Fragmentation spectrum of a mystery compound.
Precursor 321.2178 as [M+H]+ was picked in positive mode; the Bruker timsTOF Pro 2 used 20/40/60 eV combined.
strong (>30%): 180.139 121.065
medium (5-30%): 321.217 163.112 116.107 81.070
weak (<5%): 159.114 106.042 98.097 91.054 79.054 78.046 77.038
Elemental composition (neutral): C18H28N2O3. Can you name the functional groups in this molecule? alcohol, methoxy, urea, benzene ring. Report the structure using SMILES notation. COc1ccc(CCC(C)NC(=O)NC2CCC(O)CC2)cc1.
